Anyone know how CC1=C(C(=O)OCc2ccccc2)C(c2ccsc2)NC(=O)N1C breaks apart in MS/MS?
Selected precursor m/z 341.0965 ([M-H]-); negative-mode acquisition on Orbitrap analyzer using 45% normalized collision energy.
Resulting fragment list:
<peaks>
255.0599,100
136.0096,54
137.0174,34
299.0501,26
162.9969,23
135.0018,19
222.0466,15
341.0969,11
91.0549,8
223.0544,7
</peaks>
